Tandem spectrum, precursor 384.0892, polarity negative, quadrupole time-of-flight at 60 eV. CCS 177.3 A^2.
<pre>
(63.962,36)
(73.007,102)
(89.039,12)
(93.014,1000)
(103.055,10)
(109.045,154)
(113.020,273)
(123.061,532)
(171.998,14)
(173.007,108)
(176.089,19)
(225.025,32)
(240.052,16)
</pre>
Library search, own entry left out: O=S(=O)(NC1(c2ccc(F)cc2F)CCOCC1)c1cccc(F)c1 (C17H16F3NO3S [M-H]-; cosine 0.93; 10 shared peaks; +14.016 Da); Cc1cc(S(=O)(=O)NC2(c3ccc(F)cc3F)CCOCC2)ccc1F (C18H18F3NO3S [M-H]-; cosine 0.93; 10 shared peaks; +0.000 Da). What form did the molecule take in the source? [M-H]-. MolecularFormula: C18H18F3NO3S. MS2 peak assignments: 113.020 C6H3F2-; 109.045 C7H6F-; 93.014 C6H2F-; 73.007 C6H-; 63.962 O2S-. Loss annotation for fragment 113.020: C12H14FNO3S. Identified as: N-[4-(2,4-difluorophenyl)oxan-4-yl]-3-fluoro-4-methylbenzene-1-sulfonamide. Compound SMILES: Cc1ccc(S(=O)(=O)NC2(c3ccc(F)cc3F)CCOCC2)cc1F.
